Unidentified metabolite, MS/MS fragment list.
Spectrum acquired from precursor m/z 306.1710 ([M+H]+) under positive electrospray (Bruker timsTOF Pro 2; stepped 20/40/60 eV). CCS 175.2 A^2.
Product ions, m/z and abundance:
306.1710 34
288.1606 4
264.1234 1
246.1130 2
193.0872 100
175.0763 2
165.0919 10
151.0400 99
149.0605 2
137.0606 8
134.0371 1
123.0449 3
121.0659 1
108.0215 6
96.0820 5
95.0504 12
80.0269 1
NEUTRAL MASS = 305.1627
FORMULA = C17H23NO4
SMILES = CCCOc1cc(OC)ccc1C(=O)N1CC(O)C2(CC2)C1
